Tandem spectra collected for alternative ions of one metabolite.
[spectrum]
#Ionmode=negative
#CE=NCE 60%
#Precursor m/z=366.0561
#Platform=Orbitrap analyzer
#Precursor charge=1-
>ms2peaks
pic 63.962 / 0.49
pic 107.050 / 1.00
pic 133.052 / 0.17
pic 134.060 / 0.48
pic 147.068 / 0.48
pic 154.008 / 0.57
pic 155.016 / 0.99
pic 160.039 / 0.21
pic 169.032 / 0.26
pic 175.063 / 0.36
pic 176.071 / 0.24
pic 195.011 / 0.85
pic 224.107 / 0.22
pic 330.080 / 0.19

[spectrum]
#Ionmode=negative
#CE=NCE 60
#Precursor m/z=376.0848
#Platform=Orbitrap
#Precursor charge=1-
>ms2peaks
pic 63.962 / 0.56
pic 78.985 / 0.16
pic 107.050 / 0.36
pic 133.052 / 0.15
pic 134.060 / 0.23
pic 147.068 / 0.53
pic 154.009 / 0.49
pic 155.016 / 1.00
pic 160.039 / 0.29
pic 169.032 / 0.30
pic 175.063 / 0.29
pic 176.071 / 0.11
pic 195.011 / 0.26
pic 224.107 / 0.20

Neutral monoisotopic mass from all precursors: 331.0867 from 366.0561 as [M+Cl]-, 331.0866 from 376.0848 as [M+HCOO]-.
Predicted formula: C17H17NO4S. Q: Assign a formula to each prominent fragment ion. from the [M+HCOO]- precursor, 155.016 C7H7O2S-, 154.009 C7H6O2S-, 147.068 C9H9NO-, 107.050 C7H7O-, 63.962 O2S-. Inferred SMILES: CC(=O)Nc1ccc(C(=O)CS(=O)(=O)c2ccc(C)cc2)cc1.
